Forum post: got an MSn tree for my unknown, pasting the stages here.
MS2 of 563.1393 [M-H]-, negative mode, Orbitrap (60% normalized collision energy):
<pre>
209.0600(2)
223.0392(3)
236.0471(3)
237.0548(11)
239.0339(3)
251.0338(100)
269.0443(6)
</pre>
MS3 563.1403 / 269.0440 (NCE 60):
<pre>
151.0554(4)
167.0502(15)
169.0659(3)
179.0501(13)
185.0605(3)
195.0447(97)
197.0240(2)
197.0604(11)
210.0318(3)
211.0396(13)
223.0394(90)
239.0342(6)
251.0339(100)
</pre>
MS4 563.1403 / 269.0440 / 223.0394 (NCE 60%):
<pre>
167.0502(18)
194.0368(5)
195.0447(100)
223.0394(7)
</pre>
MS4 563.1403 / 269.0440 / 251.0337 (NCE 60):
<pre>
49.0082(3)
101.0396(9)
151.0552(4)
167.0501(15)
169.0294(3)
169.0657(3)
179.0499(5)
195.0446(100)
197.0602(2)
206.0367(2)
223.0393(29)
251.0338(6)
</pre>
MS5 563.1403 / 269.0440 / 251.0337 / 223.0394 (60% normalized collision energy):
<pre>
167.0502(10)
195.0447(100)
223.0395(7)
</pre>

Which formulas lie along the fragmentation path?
C26H27O14-, minus C11H18O9 gives C15H9O5-, minus CH2O2 gives C14H7O3-
C26H27O14-, minus C11H18O9 gives C15H9O5-, minus H2O gives C15H7O4-, minus CO gives C14H7O3-
Assigned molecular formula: C26H28O14. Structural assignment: OC1C(Oc2cc3c(c(O)c2CO)C(=O)c2ccccc2C3=O)OC(COC2OCC(O)C(O)C2O)C(O)C1O. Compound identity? Lucidin-3-O-primveroside. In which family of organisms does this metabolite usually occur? Rubiaceae.
